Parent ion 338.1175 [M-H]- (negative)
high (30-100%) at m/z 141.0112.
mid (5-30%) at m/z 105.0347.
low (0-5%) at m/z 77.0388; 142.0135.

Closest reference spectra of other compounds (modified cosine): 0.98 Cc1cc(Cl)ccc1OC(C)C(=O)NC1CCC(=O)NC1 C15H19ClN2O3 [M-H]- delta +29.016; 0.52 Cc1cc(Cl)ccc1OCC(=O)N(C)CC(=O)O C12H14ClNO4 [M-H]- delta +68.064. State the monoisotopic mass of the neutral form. 339.1237. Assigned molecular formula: C17H22ClNO4. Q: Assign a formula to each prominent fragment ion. 141.0112 C7H6ClO-, 105.0347 C7H5O-. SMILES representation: COC(=O)C1(NC(=O)COc2ccc(Cl)cc2C)CCCCC1. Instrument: Bruker timsTOF Pro 2. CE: 60 eV. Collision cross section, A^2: 179.2.
